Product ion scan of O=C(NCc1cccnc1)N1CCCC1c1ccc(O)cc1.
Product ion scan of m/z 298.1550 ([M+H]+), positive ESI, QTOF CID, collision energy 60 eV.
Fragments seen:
77.039 3
80.050 2
91.054 10
92.050 11
93.057 100
107.049 13
107.061 2
117.045 2
119.085 3
128.062 3
131.048 2
132.057 6
135.056 72
147.081 3
Ion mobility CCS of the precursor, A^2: 170.3
